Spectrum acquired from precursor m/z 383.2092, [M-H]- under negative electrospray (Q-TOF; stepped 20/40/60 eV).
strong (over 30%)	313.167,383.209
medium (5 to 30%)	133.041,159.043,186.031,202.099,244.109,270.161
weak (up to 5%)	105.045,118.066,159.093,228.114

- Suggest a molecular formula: C21H28N4O3
- Enter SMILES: CCCC(=O)N1CCCCC1C(=O)Nc1ccc(-c2nc(C(C)C)no2)cc1
